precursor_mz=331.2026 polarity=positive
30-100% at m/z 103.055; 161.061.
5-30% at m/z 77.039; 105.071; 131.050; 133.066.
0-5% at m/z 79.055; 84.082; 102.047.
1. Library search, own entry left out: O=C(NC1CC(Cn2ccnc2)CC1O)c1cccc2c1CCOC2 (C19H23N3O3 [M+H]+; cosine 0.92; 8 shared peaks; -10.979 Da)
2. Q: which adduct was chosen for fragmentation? [M+H]+
3. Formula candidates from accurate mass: C19H26N2O3 (+3.0 ppm), C19H26F4 (-5.3 ppm), C24H26O (-9.2 ppm); 25 CHNOPSFCl formulas within 10 ppm
4. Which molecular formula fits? C19H26N2O3
5. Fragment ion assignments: 161.061 C10H9O2+; 131.050 C9H7O+; 105.071 C8H9+; 103.055 C8H7+; 77.039 C6H5+
6. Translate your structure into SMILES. C1(CC(=O)NCC)CCCCN1C(=O)c1cccc2c1CCOC2
7. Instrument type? Bruker timsTOF Pro 2
8. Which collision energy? 60 eV
9. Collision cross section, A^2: 181.5
